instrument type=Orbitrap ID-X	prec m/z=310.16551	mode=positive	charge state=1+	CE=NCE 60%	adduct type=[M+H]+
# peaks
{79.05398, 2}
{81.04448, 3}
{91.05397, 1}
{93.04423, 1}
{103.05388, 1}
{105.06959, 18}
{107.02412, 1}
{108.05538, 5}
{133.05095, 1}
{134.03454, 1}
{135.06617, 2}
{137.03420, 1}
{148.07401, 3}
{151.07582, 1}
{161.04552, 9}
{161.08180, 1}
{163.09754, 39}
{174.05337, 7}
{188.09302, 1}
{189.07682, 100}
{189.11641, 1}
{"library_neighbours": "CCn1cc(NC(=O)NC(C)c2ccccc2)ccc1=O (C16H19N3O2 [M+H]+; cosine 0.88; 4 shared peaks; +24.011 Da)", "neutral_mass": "309.1590", "formula": "C17H19N5O", "precursor_ion": "C17H20N5O+", "smiles": "CCc1nc2c(NC(=O)NCCc3ccccc3)cccn2n1", "name": "3-{2-ETHYL-[1,2,4]TRIAZOLO[1,5-A]PYRIDIN-8-YL}-1-(2-PHENYLETHYL)UREA"}
